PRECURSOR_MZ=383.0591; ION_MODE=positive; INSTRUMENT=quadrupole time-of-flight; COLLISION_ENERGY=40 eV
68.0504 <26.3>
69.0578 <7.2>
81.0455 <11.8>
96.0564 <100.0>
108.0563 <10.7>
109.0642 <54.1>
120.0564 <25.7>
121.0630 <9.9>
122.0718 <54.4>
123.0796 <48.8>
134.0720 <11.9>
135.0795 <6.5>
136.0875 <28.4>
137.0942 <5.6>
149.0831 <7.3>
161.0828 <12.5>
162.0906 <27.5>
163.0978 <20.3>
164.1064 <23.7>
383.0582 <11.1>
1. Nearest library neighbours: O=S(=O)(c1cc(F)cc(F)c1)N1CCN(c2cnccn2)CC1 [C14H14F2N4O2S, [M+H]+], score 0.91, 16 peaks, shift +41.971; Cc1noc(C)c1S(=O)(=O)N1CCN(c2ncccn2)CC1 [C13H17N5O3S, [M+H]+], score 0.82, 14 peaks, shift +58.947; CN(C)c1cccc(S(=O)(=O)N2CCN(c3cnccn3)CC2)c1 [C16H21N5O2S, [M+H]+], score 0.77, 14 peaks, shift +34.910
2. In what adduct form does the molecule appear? [M+H]+
3. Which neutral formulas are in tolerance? C14H10N10S2 (-3.4 ppm), C15H15ClN4O4S (+4.1 ppm), C17H12F2O8 (+4.7 ppm), C10H24ClN2O5PS2 (-9.0 ppm), C14H19FO7S2 (-9.9 ppm); 201 CHNOPSFCl formulas within 10 ppm
4. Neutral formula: C15H15ClN4O4S
5. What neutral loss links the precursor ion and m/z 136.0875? C8H6ClNO4S
6. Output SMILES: O=C(O)c1cc(Cl)cc(S(=O)(=O)N2CCN(c3cnccn3)CC2)c1
